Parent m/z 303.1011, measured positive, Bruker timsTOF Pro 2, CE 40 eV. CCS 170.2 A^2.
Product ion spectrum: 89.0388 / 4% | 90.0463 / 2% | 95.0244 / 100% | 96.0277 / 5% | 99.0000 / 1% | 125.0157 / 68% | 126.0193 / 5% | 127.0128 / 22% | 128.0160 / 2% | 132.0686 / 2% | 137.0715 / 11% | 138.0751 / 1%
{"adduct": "[M+H]+", "formula": "C15H15ClN4O", "smiles": "n1cc(-c2nc(Cc3ccccc3Cl)no2)cn1C(C)C", "name": "3-[(2-chlorophenyl)methyl]-5-[1-(propan-2-yl)-1H-pyrazol-4-yl]-1,2,4-oxadiazole"}
